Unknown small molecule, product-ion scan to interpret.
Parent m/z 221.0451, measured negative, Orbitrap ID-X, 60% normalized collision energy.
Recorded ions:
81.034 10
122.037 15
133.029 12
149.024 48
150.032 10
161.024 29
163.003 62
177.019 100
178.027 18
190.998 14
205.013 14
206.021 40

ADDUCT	[M-H]-
FORMULA	C11H10O5
SMILES	COc1c(O)cc2cc(C)oc(=O)c2c1O
NAME	Reticulol
REPORTED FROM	Streptomyces mobaraensis
